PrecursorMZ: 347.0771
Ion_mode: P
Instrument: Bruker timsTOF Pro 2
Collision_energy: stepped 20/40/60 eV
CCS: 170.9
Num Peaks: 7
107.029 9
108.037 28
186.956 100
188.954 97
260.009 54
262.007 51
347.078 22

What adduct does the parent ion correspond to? [M+H]+
Monoisotopic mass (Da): 346.0692
What's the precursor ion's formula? C14H21BrFN2O2+
Which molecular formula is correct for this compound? C14H20BrFN2O2
Which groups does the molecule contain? amide; alcohol; tertiary amine; benzene ring; aryl fluoride; aryl bromide
Any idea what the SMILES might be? CC(C)NC(=O)CN(CCO)Cc1cc(Br)ccc1F
